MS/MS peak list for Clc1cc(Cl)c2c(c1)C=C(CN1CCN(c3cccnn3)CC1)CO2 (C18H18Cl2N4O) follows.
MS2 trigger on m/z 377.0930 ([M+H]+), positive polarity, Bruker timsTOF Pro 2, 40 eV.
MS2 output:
above 30% of base peak at m/z 212.9874 [C10H7Cl2O+].
5-30% at m/z 150.0235 [C9H7Cl+] 178.0187 149.0158 [C9H6Cl+] 115.0545.
below 5% at m/z 184.9929 [C9H7Cl2+] 122.0718 [C6H8N3+] 120.0563 [C6H6N3+].
